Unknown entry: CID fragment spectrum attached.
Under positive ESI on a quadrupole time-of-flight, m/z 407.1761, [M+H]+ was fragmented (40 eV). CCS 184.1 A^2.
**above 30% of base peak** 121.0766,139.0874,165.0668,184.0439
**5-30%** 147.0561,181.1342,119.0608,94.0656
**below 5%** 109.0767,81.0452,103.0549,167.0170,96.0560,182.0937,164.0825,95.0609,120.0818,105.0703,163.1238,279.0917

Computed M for [M+H]+: 407.1761 - 1.0073 = 406.1688
We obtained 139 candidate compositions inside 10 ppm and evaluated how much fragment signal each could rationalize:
C14H21F3N8O3 -0.1 ppm, 100%
C24H23FN2O3 -1.1 ppm, 100%
C12H26N10O2S2 +1.6 ppm, 100%
C19H26N4O4S +3.3 ppm, 100%
C19H26N4O4S and C14H21F3N8O3 explain the fragments about equally well. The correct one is C19H26N4O4S (+3.3 ppm, RDBE 9).
Taking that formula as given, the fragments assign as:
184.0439 C8H10NO2S+, loss of C11H17N3O2
181.1342 C10H17N2O+, loss of C9H10N2O3S
165.0668 C8H9N2O2+, loss of C11H18N2O2S
147.0561 C8H7N2O+, loss of C11H20N2O3S
139.0874 C7H11N2O+, loss of C12H16N2O3S
121.0766 C7H9N2+, loss of C12H18N2O4S
119.0608 C7H7N2+, loss of C12H20N2O4S
Likely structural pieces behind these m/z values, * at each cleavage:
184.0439 *C(C)c1cccc(S(N)(=O)=O)c1
181.1342 *C1CCOC1c1ccnn1C(C)C
165.0668 *C(=O)C1CCOC1c1ccnn1*
139.0874 *OC(*)c1ccnn1C(C)C
Spectrum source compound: CC(NC(=O)C1CCOC1c1ccnn1C(C)C)c1cccc(S(N)(=O)=O)c1, C19H26N4O4S.
